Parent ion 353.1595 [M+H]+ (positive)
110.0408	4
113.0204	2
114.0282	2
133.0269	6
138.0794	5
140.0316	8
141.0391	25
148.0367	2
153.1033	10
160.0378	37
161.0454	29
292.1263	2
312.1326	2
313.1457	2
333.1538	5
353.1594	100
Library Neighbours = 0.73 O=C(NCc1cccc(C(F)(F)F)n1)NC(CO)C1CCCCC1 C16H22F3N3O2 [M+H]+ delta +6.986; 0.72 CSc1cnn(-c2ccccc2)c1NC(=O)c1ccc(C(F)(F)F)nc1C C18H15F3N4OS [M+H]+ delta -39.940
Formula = C17H19F3N4O
Fragments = 333.1538 C17H19F2N4O+, 160.0378 C7H5F3N+, 153.1033 C8H13N2O+, 138.0794 C7H10N2O+
Smiles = CC(C)(C)c1nn(Cc2cccnc2C(F)(F)F)c(O)c1CCC#N
Name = 3-(3-tert-butyl-5-hydroxy-1-{[2-(trifluoromethyl)pyridin-3-yl]methyl}-1H-pyrazol-4-yl)propanenitrile
Instrument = Bruker timsTOF Pro 2
Collision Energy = 20/40/60 eV combined
Ccs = 174.7
